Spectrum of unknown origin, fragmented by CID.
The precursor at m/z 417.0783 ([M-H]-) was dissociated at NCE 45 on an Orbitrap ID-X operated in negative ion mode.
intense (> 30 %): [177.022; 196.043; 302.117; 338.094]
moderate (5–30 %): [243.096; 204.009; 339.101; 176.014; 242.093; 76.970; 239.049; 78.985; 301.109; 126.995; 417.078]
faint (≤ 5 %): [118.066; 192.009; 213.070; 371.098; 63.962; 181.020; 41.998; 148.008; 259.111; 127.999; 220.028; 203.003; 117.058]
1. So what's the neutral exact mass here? 418.0866
2. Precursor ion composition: C19H18ClN4O3S-
3. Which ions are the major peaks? 338.094 C18H15ClN4O-, 302.117 C18H14N4O-, 196.043 C9H10NO2S-
4. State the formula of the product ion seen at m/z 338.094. C18H15ClN4O-
5. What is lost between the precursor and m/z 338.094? CH3O2S
6. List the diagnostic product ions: 41.998 = cyanate
7. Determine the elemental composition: C19H19ClN4O3S
8. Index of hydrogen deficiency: 12
9. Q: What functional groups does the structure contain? amide, aniline nitrogen, sulfonamide, benzene ring, pyrazole, aryl chloride
10. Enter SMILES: CC(NC(=O)c1cn[nH]c1-c1ccc(Cl)cc1)c1cccc(NS(C)(=O)=O)c1
